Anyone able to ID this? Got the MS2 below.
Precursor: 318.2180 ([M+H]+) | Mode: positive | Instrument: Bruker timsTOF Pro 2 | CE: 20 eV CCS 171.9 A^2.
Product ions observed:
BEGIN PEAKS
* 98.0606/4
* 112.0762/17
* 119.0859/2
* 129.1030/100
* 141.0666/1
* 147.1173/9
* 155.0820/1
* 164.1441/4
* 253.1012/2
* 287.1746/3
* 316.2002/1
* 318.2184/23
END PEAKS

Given [M+H]+, one obtains M = 318.2180 - 1.0073 = 317.2107 Da.
12 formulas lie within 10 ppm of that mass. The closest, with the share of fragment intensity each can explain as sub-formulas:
C18H27N3O2 +1.2 ppm, 96%
C15H28FN3O3 -2.4 ppm, 88%
C16H32NO3P -4.0 ppm, 17%
C11H24FN9O +6.1 ppm, 96%
C15H31N3O2S -9.4 ppm, 88%
Coverage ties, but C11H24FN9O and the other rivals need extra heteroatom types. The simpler C18H27N3O2 is right (+1.2 ppm; RDBE 7).
Assign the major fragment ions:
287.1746 C17H23N2O2+, loss of methylamine (CH5N)
164.1441 C11H18N+, loss of C7H10N2O2
147.1173 C11H15+, loss of C7H13N3O2
129.1030 C6H13N2O+, loss of C12H15NO
112.0762 C6H10NO+, loss of C12H18N2O
98.0606 C5H8NO+, loss of C13H20N2O
Annotation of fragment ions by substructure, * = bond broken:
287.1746 *CC(CCC(*)=O)NC(=O)NC(C)Cc1cc(C)cc(C)c1
164.1441 *NC(C)Cc1cc(C)cc(C)c1
147.1173 *C(C)Cc1cc(C)cc(C)c1
129.1030 *NC1CCC(=O)N(C)C1
Verdict: C(=O)(NC(C)Cc1cc(C)cc(C)c1)NC1CCC(=O)N(C)C1 (formula C18H27N3O2).
